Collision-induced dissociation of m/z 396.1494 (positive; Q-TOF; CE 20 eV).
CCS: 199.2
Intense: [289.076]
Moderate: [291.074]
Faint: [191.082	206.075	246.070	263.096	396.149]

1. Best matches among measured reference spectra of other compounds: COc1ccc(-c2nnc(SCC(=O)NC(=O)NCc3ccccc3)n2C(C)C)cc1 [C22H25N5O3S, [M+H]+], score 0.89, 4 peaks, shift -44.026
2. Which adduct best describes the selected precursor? [M+H]+
3. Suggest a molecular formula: C20H21N5O2S
4. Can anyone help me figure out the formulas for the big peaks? 289.076 C13H13N4O2S+, 246.070 C12H12N3OS+
5. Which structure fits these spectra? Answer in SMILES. c1ccccc1-c1nnc(SCC(=O)NC(=O)NCc2ccccc2)n1CC
